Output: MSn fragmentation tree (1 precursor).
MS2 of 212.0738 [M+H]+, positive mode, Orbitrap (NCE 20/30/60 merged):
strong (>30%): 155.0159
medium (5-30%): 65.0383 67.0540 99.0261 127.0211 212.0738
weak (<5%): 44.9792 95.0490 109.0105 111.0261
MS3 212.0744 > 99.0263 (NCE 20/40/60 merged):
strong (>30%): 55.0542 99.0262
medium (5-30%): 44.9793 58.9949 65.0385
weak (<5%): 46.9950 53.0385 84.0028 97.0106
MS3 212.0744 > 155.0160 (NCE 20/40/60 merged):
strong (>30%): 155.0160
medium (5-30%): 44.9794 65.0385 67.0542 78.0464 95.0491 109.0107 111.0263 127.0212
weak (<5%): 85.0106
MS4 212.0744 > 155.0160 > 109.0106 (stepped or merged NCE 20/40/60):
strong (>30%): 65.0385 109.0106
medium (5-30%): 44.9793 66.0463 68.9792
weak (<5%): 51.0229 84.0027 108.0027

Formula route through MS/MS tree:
C10H14NO2S+ -(C5H7NO2)-> C5H7S+
C10H14NO2S+ -(C3H7N)-> C7H7O2S+ -(CH2O2)-> C6H5S+
formula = C10H13NO2S
smiles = CC(C)N1Cc2cc(C(=O)O)sc2C1
